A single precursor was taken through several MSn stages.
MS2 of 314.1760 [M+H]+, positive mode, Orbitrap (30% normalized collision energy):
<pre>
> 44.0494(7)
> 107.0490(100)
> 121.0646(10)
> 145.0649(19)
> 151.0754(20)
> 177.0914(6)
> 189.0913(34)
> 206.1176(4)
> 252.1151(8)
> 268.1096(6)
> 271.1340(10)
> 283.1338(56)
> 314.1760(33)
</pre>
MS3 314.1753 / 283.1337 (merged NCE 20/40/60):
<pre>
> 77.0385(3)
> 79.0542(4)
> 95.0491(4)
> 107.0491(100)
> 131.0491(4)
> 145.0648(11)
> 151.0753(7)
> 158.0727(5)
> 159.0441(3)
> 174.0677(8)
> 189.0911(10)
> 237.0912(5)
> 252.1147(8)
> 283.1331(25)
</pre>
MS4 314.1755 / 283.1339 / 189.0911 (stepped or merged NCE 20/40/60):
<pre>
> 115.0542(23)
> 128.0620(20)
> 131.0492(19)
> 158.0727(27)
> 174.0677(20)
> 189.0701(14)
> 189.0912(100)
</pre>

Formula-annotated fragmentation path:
C19H24NO3+, minus CH5N gives C18H19O3+, minus C6H6O gives C12H13O2+
1. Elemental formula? C19H23NO3
2. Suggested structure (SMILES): COc1cc2c(cc1OC)C(Cc1ccc(O)cc1)N(C)CC2
3. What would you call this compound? Armepavine
4. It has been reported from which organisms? Nelumbo nucifera, Berberis integerrima, Berberis turcomanica, Nelumbo lutea and others
